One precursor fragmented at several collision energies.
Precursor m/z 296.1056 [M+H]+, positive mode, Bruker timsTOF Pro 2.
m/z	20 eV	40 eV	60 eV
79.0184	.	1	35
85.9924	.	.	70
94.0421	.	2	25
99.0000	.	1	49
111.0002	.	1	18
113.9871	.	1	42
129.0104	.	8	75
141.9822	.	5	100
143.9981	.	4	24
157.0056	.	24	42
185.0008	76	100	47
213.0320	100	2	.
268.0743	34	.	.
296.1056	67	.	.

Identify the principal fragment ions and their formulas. 268.0743 C13H15ClNO3+; 213.0320 C10H10ClO3+; 185.0008 C8H6ClO3+; 157.0056 C7H6ClO2+; 129.0104 C6H6ClO+; 111.0002 C6H4Cl+; 79.0184 C5H3O+. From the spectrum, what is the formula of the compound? C15H18ClNO3. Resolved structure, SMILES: CC#CCCNC(=O)c1cc(Cl)c(OCC)c(OC)c1.
